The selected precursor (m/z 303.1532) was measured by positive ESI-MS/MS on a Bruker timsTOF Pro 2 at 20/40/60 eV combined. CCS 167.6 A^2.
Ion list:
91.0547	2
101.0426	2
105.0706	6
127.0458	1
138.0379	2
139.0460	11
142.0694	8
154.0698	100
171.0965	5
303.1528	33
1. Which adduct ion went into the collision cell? [M+H]+
2. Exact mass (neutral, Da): 302.1453
3. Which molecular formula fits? C17H22N2OS
4. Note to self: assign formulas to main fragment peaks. 171.0965 C8H15N2S+, 154.0698 C8H12NS+, 142.0694 C7H12NS+, 139.0460 C7H9NS+, 105.0706 C8H9+
5. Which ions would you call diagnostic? 91.0547 = benzyl/tropylium
6. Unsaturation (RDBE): 8
7. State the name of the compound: N-[2-(4-ethyl-5-methyl-1,3-thiazol-2-yl)ethyl]-3-phenylpropanamide
8. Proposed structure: s1c(CCNC(=O)CCc2ccccc2)nc(CC)c1C
